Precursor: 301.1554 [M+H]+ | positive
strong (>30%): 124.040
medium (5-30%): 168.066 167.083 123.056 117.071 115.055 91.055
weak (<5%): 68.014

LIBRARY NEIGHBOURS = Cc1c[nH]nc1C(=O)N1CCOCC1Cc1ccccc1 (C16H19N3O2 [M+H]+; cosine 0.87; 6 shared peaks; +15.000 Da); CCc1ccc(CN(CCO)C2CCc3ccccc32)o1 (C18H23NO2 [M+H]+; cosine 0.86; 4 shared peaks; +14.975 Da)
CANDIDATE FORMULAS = C14H21FN2O4 (-1.4 ppm), C17H20N2O3 (+2.4 ppm), C12H20F4N2O2 (+6.8 ppm), C11H25ClN2O5 (+9.7 ppm); 32 CHNOPSFCl formulas within 10 ppm
FORMULA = C17H20N2O3
SMILES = CCc1ocnc1C(=O)N1CCOC(Cc2ccccc2)C1
NAME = 2-benzyl-4-(5-ethyl-1,3-oxazole-4-carbonyl)morpholine
INSTRUMENT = Bruker timsTOF Pro 2
COLLISION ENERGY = 40 eV
CCS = 164.8
